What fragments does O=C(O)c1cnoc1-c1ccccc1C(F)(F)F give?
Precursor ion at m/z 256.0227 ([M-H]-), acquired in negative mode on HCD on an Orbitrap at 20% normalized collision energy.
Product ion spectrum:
Big peaks | 212.0318
Mid-size peaks | 65.9981; 170.0238; 172.0197; 185.0213; 190.0303; 192.0260
